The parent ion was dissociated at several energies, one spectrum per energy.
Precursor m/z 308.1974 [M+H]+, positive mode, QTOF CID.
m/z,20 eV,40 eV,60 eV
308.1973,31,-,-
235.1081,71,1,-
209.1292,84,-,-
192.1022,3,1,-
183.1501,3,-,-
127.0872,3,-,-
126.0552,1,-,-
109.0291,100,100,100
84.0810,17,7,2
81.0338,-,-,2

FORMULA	C16H25N3O3
SMILES	Cc1occc1C(=O)NC1CCN(C(=O)NCC(C)C)CC1
